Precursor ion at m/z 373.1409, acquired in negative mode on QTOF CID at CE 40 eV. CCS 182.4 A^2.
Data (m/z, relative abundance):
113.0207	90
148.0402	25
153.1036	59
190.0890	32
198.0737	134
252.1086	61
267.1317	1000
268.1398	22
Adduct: [M-H]-
Neutral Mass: 374.1476
Precursor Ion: C17H23F2N2O3S-
Fragments: 267.1317 C14H17F2N2O-, 198.0737 C10H10F2NO-, 113.0207 C6H3F2-
Formula: C17H24F2N2O3S
Rdbe: 6
Groups: amide; sulfonamide; benzene ring; piperidine; aryl fluoride
Smiles: CCCS(=O)(=O)N1CCCC(C(=O)NC(C)c2ccc(F)c(F)c2)C1
